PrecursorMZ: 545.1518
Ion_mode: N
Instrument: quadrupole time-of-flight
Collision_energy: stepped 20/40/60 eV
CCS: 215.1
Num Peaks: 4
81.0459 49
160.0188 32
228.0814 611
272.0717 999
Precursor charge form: [2M-H]-. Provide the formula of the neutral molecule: C10H15N3O4S. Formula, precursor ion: C20H29N6O8S2-. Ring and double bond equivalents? 5. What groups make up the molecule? carboxylic acid; sulfonamide; piperidine; pyrazole. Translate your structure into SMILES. Cn1cc(S(=O)(=O)N2CCCC(C(=O)O)C2)cn1.
